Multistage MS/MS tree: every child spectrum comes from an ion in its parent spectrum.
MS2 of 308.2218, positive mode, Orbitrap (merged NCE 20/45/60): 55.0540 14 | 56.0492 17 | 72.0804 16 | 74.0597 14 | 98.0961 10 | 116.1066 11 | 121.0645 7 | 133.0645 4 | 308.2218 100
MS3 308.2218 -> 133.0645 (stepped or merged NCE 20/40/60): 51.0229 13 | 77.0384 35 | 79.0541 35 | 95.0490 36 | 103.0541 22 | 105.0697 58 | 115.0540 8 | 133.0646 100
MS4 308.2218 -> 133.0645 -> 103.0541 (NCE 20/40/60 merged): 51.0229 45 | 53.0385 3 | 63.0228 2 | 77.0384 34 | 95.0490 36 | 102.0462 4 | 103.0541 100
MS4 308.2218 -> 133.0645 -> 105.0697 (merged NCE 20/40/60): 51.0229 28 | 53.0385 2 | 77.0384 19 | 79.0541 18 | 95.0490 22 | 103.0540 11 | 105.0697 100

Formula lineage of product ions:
C18H30NO3+ -(C9H21NO2)-> C9H9O+ -(CH2O)-> C8H7+
C18H30NO3+ -(C9H21NO2)-> C9H9O+ -(CO)-> C8H9+
Which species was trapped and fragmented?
[M+H]+
What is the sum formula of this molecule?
C18H29NO3
To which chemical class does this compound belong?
Tyrosols and derivatives
Tentative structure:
C(COCC1CC1)c1ccc(OCC(O)CNC(C)C)cc1
Putative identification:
Levobetaxolol
